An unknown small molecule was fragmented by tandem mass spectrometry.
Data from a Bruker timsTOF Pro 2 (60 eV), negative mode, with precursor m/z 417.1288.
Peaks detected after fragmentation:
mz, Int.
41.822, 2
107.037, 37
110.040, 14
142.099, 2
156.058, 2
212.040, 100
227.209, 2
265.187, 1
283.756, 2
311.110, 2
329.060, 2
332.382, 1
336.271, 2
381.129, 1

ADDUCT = [M-H]-
FORMULA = C21H23FN2O4S
SMILES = O=S(=O)(c1ccc(OC2CC2)cc1)N1CCC(C(=O)Nc2ccc(F)cc2)CC1
